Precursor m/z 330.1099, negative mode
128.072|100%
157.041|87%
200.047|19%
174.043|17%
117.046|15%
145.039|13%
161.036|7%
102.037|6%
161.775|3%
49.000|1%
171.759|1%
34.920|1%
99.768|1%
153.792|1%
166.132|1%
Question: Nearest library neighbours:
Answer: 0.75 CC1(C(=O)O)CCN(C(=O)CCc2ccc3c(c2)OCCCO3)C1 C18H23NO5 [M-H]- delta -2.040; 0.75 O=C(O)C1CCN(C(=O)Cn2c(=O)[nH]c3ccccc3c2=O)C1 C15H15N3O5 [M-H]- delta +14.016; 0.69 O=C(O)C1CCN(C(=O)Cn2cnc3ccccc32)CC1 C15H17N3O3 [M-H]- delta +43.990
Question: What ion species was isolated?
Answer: [M-H]-
Question: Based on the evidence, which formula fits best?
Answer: C16H17N3O5
Question: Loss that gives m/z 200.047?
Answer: C6H10O3
Question: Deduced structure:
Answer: CC1(C(=O)O)CCN(C(=O)Cn2c(=O)[nH]c3ccccc3c2=O)C1
Question: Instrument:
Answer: Bruker timsTOF Pro 2
Question: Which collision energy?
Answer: 60 eV
Question: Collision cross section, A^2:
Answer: 177.6
